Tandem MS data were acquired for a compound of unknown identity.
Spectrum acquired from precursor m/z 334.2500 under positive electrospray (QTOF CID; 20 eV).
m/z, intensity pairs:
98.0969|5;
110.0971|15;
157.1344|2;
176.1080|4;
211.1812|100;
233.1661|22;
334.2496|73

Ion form [M+H]+; neutral M computed as 334.2500 - 1.0073 = 333.2427.
Against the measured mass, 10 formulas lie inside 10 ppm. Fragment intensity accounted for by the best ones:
C16H32FN3O3 -0.1 ppm, 83%
C19H31N3O2 +3.3 ppm, 100%
C16H35N3O2S -6.8 ppm, 83%
C12H28FN9O +7.9 ppm, 97%
Given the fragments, C19H31N3O2 is the most plausible formula (+3.3 ppm; RDBE 6).
Explained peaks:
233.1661 C14H21N2O+, loss of C5H11NO
211.1812 C12H23N2O+, loss of C7H9NO
176.1080 C11H14NO+, loss of C8H18N2O
110.0971 C7H12N+, loss of C12H20N2O2
98.0969 C6H12N+, loss of C13H20N2O2
Pieces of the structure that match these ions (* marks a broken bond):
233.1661 *C(C)N1CCC(Nc2cccc(OC)c2)CC1
211.1812 *C1CCN(C(C)C(=O)NCC(C)C)CC1
110.0971 *C1CCN(C(*)C)CC1
Correct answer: COc1cccc(NC2CCN(C(C)C(=O)NCC(C)C)CC2)c1 with formula C19H31N3O2
